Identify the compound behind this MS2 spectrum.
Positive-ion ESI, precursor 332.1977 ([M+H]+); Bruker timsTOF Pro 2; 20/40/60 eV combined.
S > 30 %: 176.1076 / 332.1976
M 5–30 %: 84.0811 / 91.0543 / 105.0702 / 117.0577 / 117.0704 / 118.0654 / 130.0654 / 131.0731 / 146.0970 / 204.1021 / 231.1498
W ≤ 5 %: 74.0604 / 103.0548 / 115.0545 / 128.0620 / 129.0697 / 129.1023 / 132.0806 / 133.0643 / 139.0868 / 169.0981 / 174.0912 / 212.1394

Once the [M+H]+ adduct is accounted for, M = 332.1977 - 1.0073 = 331.1904 Da.
10 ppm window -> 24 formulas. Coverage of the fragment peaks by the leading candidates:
C18H25N3O3 +2.5 ppm, 100%
C12H26N7O2P +5.6 ppm, 89%
C11H22FN9O2 +7.2 ppm, 92%
C13H23F2N7O -8.4 ppm, 91%
C23H25NO -9.6 ppm, 83%
The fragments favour C18H25N3O3 (+2.5 ppm; RDBE 8).
Reading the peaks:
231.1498 C14H19N2O+, loss of C4H7NO2
176.1076 C11H14NO+, loss of C7H12N2O2
146.0970 C10H12N+, loss of C8H14N2O3
131.0731 C9H9N+, loss of C9H17N2O3
130.0654 C9H8N+, loss of C9H18N2O3
118.0654 C8H8N+, loss of C10H18N2O3
105.0702 C8H9+, loss of C10H17N3O3
91.0543 C7H7+, loss of C11H19N3O3; benzyl/tropylium
84.0811 C5H10N+, loss of C13H16N2O3
Substructure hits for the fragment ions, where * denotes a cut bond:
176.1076 *CN1CCOC(c2ccccc2)C1
105.0702 *CC(*)c1ccccc1
91.0543 *C(*)c1ccccc1
Record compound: N-(2-oxoazepan-3-yl)-2-(2-phenylmorpholin-4-yl)acetamide [C18H25N3O3] C1(=O)NCCCCC1NC(=O)CN1CCOC(c2ccccc2)C1
